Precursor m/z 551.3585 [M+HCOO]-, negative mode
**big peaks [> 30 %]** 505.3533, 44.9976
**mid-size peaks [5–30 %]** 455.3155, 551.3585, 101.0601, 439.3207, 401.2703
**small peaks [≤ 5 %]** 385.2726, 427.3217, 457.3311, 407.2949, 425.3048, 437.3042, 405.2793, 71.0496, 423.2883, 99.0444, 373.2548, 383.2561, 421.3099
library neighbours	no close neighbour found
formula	C30H50O6
class	Lipids and lipid-like molecules / Prenol lipids
np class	Terpenoids / Triterpenoids / Oleanane triterpenoids
smiles	CC1(C)CC2C3=CCC4C5(C)CCC(O)C(C)(CO)C5CCC4(C)C3(C)CC(O)C2(CO)C(O)C1O
instrument	Orbitrap ID-X
collision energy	merged NCE 20/30/60
